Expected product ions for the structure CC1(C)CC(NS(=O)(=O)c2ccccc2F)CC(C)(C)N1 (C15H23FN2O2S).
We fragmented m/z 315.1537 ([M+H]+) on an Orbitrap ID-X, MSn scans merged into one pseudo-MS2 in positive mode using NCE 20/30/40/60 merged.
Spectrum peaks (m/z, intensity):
58.0649;100,315.1539;71,242.0648;35,140.1433;22,158.9909;16,83.0727;13,123.0351;10,123.1166;10,81.0696;6,113.0395;5,75.0228;3,55.0540;3,82.0648;2
